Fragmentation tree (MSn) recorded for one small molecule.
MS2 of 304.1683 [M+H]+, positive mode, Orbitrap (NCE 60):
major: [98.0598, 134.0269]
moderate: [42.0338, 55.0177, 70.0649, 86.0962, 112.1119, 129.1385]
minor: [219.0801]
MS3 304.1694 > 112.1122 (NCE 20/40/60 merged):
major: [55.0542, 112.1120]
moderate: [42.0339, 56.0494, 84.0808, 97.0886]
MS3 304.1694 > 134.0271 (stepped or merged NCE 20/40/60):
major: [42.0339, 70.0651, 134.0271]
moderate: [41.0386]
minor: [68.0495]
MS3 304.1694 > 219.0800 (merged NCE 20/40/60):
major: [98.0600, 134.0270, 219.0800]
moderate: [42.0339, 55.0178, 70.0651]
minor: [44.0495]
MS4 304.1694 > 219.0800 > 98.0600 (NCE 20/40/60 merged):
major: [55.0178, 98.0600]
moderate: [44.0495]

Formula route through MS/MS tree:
C13H26N3O3S+ -(C6H12N2O3S)-> C7H14N+
C13H26N3O3S+ -(C9H18N2O)-> C4H8NO2S+
C13H26N3O3S+ -(C5H11N)-> C8H15N2O3S+ -(C3H7NO2S)-> C5H8NO+
Which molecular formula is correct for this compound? C13H25N3O3S
Structure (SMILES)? S1(=O)(=O)CCCN1CCC(=O)N1CCN(C)CC1(C)C
